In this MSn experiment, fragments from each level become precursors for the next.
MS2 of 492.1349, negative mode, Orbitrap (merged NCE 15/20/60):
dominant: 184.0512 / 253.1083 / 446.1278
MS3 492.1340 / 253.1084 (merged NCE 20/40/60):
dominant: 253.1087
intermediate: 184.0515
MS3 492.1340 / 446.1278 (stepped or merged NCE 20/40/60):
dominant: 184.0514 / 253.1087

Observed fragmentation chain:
C24H22N5O5S-, minus CH2O2 gives C23H20N5O3S-
{"adduct": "[M+HCOO]-", "formula": "C23H21N5O3S", "class": "Organoheterocyclic compounds > Diazinanes > Piperazines", "smiles": "c12cc(CNC(=S)N3CCN(c4ncnc5c4oc4ccccc45)CC3)ccc1OCO2", "name": "Amuvatinib"}
